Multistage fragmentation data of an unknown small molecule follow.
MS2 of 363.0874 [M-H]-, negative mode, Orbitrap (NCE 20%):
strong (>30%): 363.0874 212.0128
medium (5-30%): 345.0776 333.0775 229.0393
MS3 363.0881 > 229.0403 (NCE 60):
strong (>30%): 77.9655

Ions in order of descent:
C14H15N6O4S- -(C7H6N2O)-> C7H9N4O3S-
From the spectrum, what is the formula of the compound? C14H16N6O4S
Structure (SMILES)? O=c1[nH]c2ccc(S(=O)(=O)NCc3nc(C4CCCO4)n[nH]3)cc2[nH]1
